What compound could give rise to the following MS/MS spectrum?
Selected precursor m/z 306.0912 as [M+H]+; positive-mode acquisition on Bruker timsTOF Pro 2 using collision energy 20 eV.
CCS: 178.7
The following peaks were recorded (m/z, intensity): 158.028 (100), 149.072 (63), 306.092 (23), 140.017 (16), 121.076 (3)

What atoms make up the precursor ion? C14H16N3O3S+. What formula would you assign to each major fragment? 158.028 C6H8NO2S+, 149.072 C8H9N2O+, 140.017 C6H6NOS+. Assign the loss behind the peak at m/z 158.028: C8H8N2O. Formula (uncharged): C14H15N3O3S. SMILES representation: O=C(OCCNC(=O)c1ccncc1)c1sc(C)nc1C.
